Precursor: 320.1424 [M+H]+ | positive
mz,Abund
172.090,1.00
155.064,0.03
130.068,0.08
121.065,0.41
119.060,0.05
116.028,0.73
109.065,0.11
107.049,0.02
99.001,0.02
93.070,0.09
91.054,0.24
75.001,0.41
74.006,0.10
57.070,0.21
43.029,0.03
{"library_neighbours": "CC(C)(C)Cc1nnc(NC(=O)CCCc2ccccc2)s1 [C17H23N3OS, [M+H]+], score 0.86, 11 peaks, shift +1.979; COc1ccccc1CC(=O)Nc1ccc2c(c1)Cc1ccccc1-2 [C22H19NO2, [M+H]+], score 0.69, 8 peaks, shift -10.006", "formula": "C16H21N3O2S", "fragments": "172.090 C7H14N3S+; 155.064 C7H11N2S+; 121.065 C8H9O+; 116.028 C3H6N3S+; 109.065 C7H9O+; 93.070 C7H9+; 91.054 C7H7+; 57.070 C4H9+", "diagnostic_ions": "91.054 = benzyl/tropylium; 57.070 = butyl cation", "groups": "amide; methoxy; benzene ring", "smiles": "COc1ccccc1CC(=O)Nc1nnc(CC(C)(C)C)s1", "instrument": "Orbitrap ID-X", "collision_energy": "60% (normalized)"}
